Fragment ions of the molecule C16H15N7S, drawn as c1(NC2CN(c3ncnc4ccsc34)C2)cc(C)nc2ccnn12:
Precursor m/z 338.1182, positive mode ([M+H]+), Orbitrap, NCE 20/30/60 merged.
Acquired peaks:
Mass  abundance  Ion
338.118  100  C16H16N7S+
187.098  67  C10H11N4+
190.043  59  C9H8N3S+
135.001  20  C6H3N2S+
56.049  13  C3H6N+
119.060  8
149.082  7  C7H9N4+
172.074  7  C9H8N4+
108.055  7
160.087  6  C9H10N3+
121.076  6
159.066  6  C8H7N4+
188.028  5  C9H6N3S+
134.071  4  C7H8N3+
152.028  3  C6H6N3S+
146.071  3  C8H8N3+
